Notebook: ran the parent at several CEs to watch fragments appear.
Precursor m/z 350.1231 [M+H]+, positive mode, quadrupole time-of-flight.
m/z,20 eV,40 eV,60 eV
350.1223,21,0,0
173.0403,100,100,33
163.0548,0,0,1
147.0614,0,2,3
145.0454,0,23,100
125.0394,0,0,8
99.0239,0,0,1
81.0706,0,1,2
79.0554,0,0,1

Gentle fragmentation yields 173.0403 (C11H6FO+) as the main ion, while stronger fragmentation makes 145.0454 (C10H6F+) the main ion.
Formula: C18H20FNO3S
Name: 4-fluoro-N-(4-methanesulfonylcyclohexyl)naphthalene-1-carboxamide
Smiles: CS(=O)(=O)C1CCC(NC(=O)c2ccc(F)c3ccccc23)CC1
